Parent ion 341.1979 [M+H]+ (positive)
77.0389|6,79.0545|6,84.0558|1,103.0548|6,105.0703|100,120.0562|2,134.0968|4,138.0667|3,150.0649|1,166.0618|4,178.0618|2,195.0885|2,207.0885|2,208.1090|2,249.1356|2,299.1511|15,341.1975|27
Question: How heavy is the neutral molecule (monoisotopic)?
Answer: 340.1899
Question: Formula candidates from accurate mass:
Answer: C13H30Cl2N6 (-0.8 ppm), C16H25FN4O3 (-1.3 ppm), C19H24N4O2 (+2.1 ppm), C15H20N10 (+9.9 ppm); 39 CHNOPSFCl formulas within 10 ppm
Question: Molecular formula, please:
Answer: C19H24N4O2
Question: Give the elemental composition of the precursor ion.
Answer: C19H25N4O2+
Question: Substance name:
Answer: 1-[(4-methylphenyl)methyl]-5-oxo-N-[1-(propan-2-yl)-1H-pyrazol-5-yl]pyrrolidine-3-carboxamide
Question: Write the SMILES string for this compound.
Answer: Cc1ccc(CN2CC(C(=O)Nc3ccnn3C(C)C)CC2=O)cc1
Question: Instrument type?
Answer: Bruker timsTOF Pro 2
Question: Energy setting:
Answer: 20/40/60 eV combined
Question: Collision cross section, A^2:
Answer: 176.6
